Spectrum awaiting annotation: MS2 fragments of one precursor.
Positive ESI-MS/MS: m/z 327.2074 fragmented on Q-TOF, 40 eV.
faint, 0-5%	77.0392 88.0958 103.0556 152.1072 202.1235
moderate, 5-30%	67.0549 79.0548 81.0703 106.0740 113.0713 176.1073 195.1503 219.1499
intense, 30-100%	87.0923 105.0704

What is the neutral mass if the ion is [M+H]+? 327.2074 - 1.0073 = 326.2001 Da.
Within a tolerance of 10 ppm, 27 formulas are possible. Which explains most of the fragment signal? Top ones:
C13H26N8S 0.0 ppm, 89%
C17H27FN2O3 -1.4 ppm, 98%
C20H26N2O2 +2.1 ppm, 98%
C13H23FN8O +6.9 ppm, 96%
C17H30N2O2S -8.2 ppm, 97%
Coverage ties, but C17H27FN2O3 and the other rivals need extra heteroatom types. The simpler C20H26N2O2 is right (+2.1 ppm; RDBE 9).
Key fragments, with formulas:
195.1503 C11H19N2O+, loss of C9H8O
113.0713 C5H9N2O+, loss of C15H18O
105.0704 C8H9+, loss of C12H18N2O2
87.0923 C4H11N2+, loss of C16H16O2
81.0703 C6H9+, loss of C14H18N2O2
Annotated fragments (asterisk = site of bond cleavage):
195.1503 *N1CCN(C(=O)CC2C=CCC2)CC1
105.0704 *Cc1ccc(C)cc1
87.0923 *N1CCN(*)CC1
81.0703 *CC1C=CCC1
It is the C20H26N2O2 compound drawn as C1CC=CC1CC(=O)N1CCN(C(=O)Cc2ccc(C)cc2)CC1.
